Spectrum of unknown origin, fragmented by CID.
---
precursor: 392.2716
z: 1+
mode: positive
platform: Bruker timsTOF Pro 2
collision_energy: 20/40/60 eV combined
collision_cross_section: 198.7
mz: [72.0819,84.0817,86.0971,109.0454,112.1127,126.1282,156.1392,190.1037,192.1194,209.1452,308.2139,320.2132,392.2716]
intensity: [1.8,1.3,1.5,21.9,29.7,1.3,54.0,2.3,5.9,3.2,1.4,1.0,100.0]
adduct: [M+H]+
formula: C22H34FN3O2
smiles: CC(C)C(NC1CCOCC1)C(=O)NC1CCN(Cc2ccc(F)cc2)CC1
name: N-{1-[(4-fluorophenyl)methyl]piperidin-4-yl}-3-methyl-2-[(oxan-4-yl)amino]butanamide
